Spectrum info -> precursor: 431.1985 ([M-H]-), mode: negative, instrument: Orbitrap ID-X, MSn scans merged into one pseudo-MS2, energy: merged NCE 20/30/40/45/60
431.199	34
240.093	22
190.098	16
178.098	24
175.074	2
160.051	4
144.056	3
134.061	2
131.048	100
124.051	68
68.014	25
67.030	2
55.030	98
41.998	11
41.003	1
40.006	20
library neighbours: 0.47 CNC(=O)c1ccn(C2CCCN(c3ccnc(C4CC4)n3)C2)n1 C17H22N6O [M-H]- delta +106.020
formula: C24H25FN6O
fragments: 240.093 C14H11FN3-, 178.098 C9H12N3O-, 124.051 C5H6N3O-
class: Organoheterocyclic compounds > Benzimidazoles
smiles: CN(c1nccc(=O)[nH]1)C1CCN(c2nc3ccccc3n2Cc2ccc(F)cc2)CC1
name: Mizolastine
